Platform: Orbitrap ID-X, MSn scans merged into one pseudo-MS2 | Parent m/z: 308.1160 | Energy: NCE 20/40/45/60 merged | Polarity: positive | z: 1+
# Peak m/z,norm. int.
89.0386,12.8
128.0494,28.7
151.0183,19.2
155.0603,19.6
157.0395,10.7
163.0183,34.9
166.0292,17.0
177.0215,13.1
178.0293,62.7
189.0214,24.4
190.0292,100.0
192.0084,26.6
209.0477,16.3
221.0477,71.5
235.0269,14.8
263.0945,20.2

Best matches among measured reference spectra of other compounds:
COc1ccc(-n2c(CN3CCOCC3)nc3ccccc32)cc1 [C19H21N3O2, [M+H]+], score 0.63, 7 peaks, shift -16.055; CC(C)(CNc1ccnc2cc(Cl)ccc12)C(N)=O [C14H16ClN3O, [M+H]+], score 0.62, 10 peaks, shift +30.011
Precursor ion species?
[M+H]+
Neutral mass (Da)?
307.1088
Give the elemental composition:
C15H18ClN3O2
Fragment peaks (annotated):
263.0945 C14H16ClN2O+, 221.0477 C11H10ClN2O+, 189.0214 C10H6ClN2+, 155.0603 C10H7N2+, 128.0494 C9H6N+
Give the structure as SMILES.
COc1ccc2ncc(Cl)c(NCC(C)(C)C(N)=O)c2c1
Proper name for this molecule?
3-[(3-chloro-6-methoxyquinolin-4-yl)amino]-2,2-dimethylpropanamide
